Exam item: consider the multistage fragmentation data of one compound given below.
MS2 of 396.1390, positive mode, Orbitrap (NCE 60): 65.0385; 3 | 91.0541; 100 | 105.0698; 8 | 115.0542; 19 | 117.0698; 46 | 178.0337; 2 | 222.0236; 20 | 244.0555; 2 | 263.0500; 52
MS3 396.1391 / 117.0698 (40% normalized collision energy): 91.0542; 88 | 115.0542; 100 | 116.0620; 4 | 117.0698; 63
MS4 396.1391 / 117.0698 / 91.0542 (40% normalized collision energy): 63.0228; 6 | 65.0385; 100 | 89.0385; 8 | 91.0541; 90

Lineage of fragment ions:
C16H17F3N7O2+, minus C7H8F3N7O2 gives C9H9+, minus C2H2 gives C7H7+
Precursor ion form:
[M+H]+
Anyone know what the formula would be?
C16H16F3N7O2
Structure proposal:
c1(-n2nc(C(=O)NC(CO)Cc3ccccc3)nc2C)n[nH]c(C(F)(F)F)n1
